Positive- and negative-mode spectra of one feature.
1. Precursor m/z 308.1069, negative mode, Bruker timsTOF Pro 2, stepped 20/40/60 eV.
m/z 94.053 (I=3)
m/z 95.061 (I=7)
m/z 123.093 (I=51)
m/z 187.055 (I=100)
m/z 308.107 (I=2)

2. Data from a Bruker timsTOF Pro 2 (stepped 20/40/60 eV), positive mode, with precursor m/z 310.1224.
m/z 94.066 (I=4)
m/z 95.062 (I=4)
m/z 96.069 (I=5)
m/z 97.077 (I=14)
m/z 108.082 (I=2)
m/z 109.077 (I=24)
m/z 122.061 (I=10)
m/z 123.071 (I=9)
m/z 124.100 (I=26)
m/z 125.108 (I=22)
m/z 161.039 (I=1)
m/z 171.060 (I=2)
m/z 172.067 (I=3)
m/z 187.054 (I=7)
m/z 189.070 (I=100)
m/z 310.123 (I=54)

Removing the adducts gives 309.1142 from 308.1069 as [M-H]-, 309.1151 from 310.1224 as [M+H]+.
{"formula": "C14H19N3O3S", "fragments": "from the [M+H]+ precursor, 189.070 C7H13N2O2S+, 125.108 C7H13N2+, 124.100 C7H12N2+, 109.077 C6H9N2+, 97.077 C5H9N2+", "smiles": "c1(NS(=O)(=O)c2c(C)nn(CC)c2C)c(C)cccc1O"}
